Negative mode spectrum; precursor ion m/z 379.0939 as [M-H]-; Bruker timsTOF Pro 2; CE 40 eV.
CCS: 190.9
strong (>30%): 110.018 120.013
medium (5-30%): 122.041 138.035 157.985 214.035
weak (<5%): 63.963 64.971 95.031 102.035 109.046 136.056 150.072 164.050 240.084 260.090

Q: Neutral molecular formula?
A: C18H18F2N2O3S
Q: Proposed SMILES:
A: Cc1ccc(CNC(=O)c2ccc(F)c(S(=O)(=O)N3CCC3)c2)cc1F
Q: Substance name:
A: 3-(azetidine-1-sulfonyl)-4-fluoro-N-[(3-fluoro-4-methylphenyl)methyl]benzamide
